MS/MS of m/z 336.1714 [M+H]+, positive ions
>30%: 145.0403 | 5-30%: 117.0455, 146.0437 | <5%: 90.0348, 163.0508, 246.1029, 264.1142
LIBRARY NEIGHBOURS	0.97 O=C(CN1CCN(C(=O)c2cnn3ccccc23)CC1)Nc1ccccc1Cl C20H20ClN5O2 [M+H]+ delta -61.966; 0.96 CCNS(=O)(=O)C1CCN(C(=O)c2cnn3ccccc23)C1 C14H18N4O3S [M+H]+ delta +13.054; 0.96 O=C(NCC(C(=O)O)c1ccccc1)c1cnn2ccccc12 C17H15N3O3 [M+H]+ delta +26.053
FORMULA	C20H21N3O2
FRAGMENTS	145.0403 C8H5N2O+; 117.0455 C7H5N2+
GROUPS	amide; benzene ring; pyridine; morpholine; imidazole
SMILES	CC1(C)COC(c2ccccc2)CN1C(=O)c1cn2ccccc2n1
INSTRUMENT	Bruker timsTOF Pro 2
COLLISION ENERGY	40 eV
CCS	176.9
